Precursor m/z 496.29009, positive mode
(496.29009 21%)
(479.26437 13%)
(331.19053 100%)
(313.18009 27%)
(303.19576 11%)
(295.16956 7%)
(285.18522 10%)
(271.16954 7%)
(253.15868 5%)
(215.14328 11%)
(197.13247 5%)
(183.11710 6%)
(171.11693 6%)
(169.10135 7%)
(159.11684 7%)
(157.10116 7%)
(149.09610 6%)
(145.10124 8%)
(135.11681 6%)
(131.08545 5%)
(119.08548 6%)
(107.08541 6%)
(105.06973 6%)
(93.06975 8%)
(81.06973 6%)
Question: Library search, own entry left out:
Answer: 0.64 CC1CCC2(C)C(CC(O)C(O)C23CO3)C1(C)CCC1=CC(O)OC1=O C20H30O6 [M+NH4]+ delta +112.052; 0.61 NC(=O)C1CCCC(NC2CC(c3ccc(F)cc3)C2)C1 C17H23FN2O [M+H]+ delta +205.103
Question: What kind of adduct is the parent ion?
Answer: [M+NH4]+
Question: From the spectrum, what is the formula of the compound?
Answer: C26H38O8
Question: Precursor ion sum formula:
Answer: C26H42NO8+
Question: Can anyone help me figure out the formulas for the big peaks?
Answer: 479.26437 C26H39O8+; 331.19053 C20H27O4+; 313.18009 C20H25O3+; 303.19576 C19H27O3+; 215.14328 C15H19O+
Question: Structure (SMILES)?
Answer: CC(=O)OC1C(OC(=O)C(C)C)C2(C)OC3(CCC2(C)C2CCCC4(CO4)C12C)COC(=O)C3
Question: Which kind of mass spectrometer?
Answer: Orbitrap ID-X, MSn scans merged into one pseudo-MS2
Question: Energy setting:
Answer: stepped or merged NCE 20/30/40/60
